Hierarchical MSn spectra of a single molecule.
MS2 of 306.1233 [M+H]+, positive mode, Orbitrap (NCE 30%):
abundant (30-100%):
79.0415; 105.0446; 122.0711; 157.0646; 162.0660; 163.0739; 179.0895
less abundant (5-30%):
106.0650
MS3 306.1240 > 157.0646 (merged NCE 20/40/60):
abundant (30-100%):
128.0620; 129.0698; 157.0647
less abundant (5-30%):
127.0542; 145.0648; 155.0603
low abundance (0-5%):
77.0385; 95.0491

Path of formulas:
C18H16N3O2+ -(C7H7N3O)-> C11H9O+
Formula: C18H15N3O2
Smiles: O=C(COc1cccc2ccccc12)NN=Cc1cccnc1
